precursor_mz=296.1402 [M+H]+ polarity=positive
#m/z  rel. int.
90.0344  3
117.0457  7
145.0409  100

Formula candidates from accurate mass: C17H17N3O2 (+2.9 ppm), C16H22ClNO2 (-3.3 ppm), C10H22FN5S2 (+9.7 ppm); 22 CHNOPSFCl formulas within 10 ppm
Proposed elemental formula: C17H17N3O2
Major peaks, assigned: 145.0409 C8H5N2O+; 117.0457 C7H5N2+; 90.0344 C6H4N+
Substructure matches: amide; methoxy; benzene ring; pyridine; pyrazole
Inferred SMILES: COCCc1ccccc1NC(=O)c1cnn2ccccc12
Instrument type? Bruker timsTOF Pro 2
Which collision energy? 40 eV
